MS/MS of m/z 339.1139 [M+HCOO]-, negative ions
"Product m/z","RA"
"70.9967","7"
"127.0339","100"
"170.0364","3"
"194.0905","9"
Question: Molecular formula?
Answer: C13H18N4O2S
Question: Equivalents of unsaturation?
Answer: 7
Question: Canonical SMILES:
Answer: Cc1ncsc1CNC(=O)NC(C)c1c(C)noc1C
Question: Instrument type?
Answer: Bruker timsTOF Pro 2
Question: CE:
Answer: 40 eV
Question: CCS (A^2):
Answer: 179.0
